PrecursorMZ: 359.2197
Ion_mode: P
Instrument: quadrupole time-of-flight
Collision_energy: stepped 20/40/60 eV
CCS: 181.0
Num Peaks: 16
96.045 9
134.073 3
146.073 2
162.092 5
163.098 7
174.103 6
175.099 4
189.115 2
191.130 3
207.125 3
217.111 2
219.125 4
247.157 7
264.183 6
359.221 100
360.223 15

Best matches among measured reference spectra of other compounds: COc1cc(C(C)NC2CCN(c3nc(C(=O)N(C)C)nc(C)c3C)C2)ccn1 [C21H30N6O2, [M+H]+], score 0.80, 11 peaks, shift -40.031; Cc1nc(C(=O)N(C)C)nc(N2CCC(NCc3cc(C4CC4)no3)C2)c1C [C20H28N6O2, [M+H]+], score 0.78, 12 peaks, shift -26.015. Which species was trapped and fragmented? [M+H]+. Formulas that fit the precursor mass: C18H26N6O2 (+2.0 ppm), C12H28F2N6O4 (-4.4 ppm), C17H30N2O6 (+5.7 ppm); 41 CHNOPSFCl formulas within 10 ppm. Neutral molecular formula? C18H26N6O2. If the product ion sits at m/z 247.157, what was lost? C5H8N2O. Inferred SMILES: Cc1cc(CNC2CCN(c3nc(C(=O)N(C)C)nc(C)c3C)C2)on1.
